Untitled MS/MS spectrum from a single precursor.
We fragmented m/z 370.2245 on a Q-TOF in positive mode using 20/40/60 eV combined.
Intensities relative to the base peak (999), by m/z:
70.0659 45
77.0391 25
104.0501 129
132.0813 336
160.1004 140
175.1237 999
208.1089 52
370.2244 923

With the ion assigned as [M+H]+, the free molecule has mass 370.2245 - 1.0073 = 369.2172.
formula_candidates=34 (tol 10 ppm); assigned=C20H27N5O2; error=+2.0 ppm; rdbe=10
Which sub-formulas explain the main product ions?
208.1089 C10H14N3O2+, loss of C10H14N2
175.1237 C11H15N2+, loss of C9H13N3O2
160.1004 C10H12N2+, loss of C10H16N3O2
132.0813 C9H10N+, loss of C11H18N4O2
104.0501 C7H6N+, loss of C13H22N4O2
70.0659 C4H8N+, loss of C16H20N4O2
Annotation: COC(=O)C1CCc2nnc(CCN3CCN(c4ccccc4)CC3)n2C1, C20H27N5O2
